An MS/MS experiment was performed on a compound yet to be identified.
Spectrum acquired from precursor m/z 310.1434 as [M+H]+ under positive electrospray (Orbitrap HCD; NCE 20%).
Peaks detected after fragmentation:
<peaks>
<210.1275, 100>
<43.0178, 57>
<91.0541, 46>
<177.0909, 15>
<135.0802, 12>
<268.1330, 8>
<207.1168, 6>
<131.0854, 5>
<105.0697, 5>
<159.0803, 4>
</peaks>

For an [M+H]+ ion, the uncharged species has mass 310.1434 - 1.0073 = 309.1361 Da.
Filtering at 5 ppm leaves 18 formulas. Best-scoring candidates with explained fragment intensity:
C9H17F2N7O3 +0.1 ppm, 98%
C19H19NO3 -1.2 ppm, 100%
C10H21FN5O3P -1.6 ppm, 98%
C13H20N5O2P +2.1 ppm, 100%
C12H16FN7O2 +3.8 ppm, 100%
Tied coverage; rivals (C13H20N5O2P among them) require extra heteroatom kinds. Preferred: C19H19NO3, -1.2 ppm, RDBE 11.
With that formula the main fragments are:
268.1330 C17H18NO2+, loss of ketene (C2H2O)
210.1275 C15H16N+, loss of C4H4O3
207.1168 C16H15+, loss of C3H5NO3
177.0909 C11H13O2+, loss of C8H7NO
135.0802 C9H11O+, loss of C10H9NO2
131.0854 C10H11+, loss of C9H9NO3
105.0697 C8H9+, loss of C11H11NO3
91.0541 C7H7+, loss of C12H13NO3; benzyl/tropylium
43.0178 C2H3O+, loss of C17H17NO2
Structure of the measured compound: 1-benzyl-2-(4-methylphenyl)-4-oxo-3-azetidinyl acetate, C19H19NO3, CC(=O)OC1C(=O)N(Cc2ccccc2)C1c1ccc(C)cc1.
